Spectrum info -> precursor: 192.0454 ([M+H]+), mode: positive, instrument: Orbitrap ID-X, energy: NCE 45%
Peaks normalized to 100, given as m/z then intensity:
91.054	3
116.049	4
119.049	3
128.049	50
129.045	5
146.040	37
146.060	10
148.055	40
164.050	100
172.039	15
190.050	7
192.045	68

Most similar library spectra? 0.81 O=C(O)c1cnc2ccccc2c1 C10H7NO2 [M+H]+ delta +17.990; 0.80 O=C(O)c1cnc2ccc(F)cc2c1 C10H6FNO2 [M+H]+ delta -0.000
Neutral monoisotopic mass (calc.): 191.0383
What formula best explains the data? C10H6FNO2
Which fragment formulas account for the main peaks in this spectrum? 172.039 C10H6NO2+, 164.050 C9H7FNO+, 148.055 C9H7FN+, 146.040 C9H5FN+, 128.049 C9H6N+
What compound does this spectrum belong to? 8-Fluoroquinoline-3-carboxylic acid
Write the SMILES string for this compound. c1cc(F)c2ncc(C(=O)O)cc2c1
